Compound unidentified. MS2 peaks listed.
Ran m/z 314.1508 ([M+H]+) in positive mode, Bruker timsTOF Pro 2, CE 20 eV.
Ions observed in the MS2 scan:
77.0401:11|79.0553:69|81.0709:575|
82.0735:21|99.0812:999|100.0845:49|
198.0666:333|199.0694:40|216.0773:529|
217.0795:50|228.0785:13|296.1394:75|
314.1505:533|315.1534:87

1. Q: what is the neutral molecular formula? C17H19N3O3
2. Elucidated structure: O=C(Nc1ccccc1OCC1CCCCO1)c1cnccn1
